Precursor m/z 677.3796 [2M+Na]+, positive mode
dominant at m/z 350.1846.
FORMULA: C19H25N3O2
INSTRUMENT: Bruker timsTOF Pro 2
COLLISION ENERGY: 60 eV
CCS: 267.0
